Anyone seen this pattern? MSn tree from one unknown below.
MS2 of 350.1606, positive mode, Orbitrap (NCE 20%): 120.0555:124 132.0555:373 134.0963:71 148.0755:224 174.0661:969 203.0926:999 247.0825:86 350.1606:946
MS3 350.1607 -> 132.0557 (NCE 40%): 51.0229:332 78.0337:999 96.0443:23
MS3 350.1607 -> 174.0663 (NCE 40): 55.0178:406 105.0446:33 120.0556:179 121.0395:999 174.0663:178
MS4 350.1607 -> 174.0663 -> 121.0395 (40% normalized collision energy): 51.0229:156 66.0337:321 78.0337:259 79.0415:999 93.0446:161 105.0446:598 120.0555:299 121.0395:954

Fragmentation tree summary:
C19H20N5O2+ -(C12H14N2O2)-> C7H6N3+
C19H20N5O2+ -(C10H12N2O)-> C9H8N3O+ -(C3H3N)-> C6H5N2O+
1. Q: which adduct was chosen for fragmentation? [M+H]+
2. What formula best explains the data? C19H19N5O2
3. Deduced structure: c1ccncc1-c1noc(C2CN(C(=O)Nc3ccc(C)c(C)c3)C2)n1
